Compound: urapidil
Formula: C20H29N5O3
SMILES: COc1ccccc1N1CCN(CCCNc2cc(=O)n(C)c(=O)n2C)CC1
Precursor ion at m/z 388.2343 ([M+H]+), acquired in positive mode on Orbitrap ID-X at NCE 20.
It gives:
ABUNDANT (30-100%): m/z 388.235, 233.166, 219.150
LESS ABUNDANT (5-30%): m/z 196.109, 205.134, 248.176, 247.168
LOW ABUNDANCE (0-5%): m/z 193.134, 190.111, 141.066
